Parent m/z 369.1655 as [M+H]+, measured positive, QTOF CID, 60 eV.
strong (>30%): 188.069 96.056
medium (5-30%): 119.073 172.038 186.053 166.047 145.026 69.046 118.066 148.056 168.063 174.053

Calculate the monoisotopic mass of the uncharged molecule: 368.1572. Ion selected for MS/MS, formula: C16H20F3N6O+. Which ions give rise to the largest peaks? 188.069 C9H9F3N+, 186.053 C9H7F3N+, 172.038 C8H5F3N+, 145.026 C7H4F3+, 96.056 C4H6N3+. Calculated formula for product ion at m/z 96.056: C4H6N3+. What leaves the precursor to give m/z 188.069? C7H11N5O. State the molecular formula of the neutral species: C16H19F3N6O. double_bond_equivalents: 9. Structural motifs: aniline nitrogen, urea, benzene ring, piperazine, trifluoromethyl. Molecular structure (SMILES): Cn1cnc(CNC(=O)N2CCN(c3cccc(C(F)(F)F)c3)CC2)n1.
